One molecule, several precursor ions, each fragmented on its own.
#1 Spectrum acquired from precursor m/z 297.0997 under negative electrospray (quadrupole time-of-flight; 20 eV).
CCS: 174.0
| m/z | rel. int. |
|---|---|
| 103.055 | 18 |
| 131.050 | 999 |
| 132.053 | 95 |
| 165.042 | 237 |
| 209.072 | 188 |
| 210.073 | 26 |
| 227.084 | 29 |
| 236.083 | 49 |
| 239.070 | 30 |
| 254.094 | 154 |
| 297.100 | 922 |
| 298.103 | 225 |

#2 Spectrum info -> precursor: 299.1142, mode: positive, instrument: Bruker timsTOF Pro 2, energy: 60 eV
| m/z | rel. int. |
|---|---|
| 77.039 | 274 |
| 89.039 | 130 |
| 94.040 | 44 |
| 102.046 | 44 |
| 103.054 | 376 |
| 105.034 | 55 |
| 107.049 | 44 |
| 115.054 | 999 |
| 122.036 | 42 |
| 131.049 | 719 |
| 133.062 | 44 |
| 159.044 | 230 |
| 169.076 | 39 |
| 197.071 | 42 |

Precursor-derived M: 298.1070 from 297.0997 as [M-H]-, 298.1069 from 299.1142 as [M+H]+.
1. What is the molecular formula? C15H14N4O3
2. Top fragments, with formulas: from the [M+H]+ precursor, 159.044 C10H7O2+; 131.049 C9H7O+; 115.054 C9H7+; 103.054 C8H7+; 77.039 C6H5+
3. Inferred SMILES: NC(=O)Cn1cc(NC(=O)C2=Cc3ccccc3OC2)cn1
